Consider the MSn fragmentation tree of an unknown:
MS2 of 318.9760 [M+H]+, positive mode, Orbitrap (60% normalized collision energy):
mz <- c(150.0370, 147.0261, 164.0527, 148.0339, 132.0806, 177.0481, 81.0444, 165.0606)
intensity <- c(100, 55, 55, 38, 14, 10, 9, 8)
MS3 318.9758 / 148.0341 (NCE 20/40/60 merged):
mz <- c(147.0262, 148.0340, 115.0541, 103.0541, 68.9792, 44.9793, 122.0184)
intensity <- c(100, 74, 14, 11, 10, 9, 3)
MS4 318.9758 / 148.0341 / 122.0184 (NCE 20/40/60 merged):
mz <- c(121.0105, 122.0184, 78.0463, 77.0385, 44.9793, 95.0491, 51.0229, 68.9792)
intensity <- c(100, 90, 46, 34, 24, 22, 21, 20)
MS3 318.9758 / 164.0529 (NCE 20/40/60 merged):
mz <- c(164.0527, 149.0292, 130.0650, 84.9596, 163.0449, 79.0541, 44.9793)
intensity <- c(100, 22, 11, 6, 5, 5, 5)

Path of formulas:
C10H12IN2S+, minus CH4IN2 gives C9H8S+, minus C2H2 gives C7H6S+
C10H12IN2S+, minus CH2IN gives C9H10NS+
Top-ranked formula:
C10H11IN2S
2D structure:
Cc1sc(C)c(C2C=CNC=N2)c1I
